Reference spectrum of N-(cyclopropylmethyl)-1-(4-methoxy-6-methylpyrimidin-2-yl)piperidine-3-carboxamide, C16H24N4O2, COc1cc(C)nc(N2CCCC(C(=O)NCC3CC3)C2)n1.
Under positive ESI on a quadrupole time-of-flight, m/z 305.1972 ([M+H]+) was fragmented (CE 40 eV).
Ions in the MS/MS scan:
W (up to 5%): 164.0821, 233.1407, 305.1976 | M (5 to 30%): 123.0555, 141.0666, 152.0823, 166.0983, 216.1138, 234.1248 | S (over 30%): 178.0979, 206.1297
